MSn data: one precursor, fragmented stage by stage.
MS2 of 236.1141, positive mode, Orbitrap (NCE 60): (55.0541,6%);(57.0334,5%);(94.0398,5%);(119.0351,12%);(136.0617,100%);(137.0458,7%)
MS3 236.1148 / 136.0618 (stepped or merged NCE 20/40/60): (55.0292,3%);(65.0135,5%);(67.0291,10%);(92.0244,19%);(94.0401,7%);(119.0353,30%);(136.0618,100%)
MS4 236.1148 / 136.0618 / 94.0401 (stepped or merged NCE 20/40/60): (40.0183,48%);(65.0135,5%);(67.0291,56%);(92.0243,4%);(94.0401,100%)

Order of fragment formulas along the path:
C10H14N5O2+, minus C5H8O2 gives C5H6N5+, minus CH2N2 gives C4H4N3+
Adduct	[M+H]+
Formula	C10H13N5O2
Smiles	Nc1ncnc2c1ncn2C1CCC(CO)O1
Name	2',3'-Dideoxyadenosine
